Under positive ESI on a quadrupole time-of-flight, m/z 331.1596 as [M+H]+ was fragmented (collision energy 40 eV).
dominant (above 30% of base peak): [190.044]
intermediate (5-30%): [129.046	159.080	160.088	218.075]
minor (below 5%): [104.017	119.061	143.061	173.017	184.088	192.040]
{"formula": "C17H22N4OS", "name": "2-{[(4-aminoquinazolin-2-yl)methyl]sulfanyl}-N-cyclopentylpropanamide", "smiles": "CC(SCc1nc(N)c2ccccc2n1)C(=O)NC1CCCC1"}
